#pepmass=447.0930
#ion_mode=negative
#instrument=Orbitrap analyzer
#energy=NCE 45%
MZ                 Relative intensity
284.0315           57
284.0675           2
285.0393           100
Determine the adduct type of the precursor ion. [M-H]-
Identify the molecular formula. C21H20O11
Compound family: Flavonoids / Flavonoid glycosides
Structure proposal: c1(O)ccc(-c2cc(=O)c3c(O)cc(OC4OC(CO)C(O)C(O)C4O)cc3o2)cc1O
Known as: Cynaroside
